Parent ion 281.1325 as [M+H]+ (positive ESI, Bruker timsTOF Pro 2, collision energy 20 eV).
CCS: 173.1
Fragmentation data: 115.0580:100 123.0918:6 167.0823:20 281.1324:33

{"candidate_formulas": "C14H17F5 (+0.6 ppm), C14H20N2O2S (+2.4 ppm), C19H17FO (-4.0 ppm); 23 CHNOPSFCl formulas within 10 ppm", "formula": "C14H20N2O2S", "fragments": "167.0823 C8H11N2O2+, 123.0918 C7H11N2+, 115.0580 C6H11S+", "smiles": "CN(C)c1cc(C(=O)OCC2CCSCC2)ccn1"}
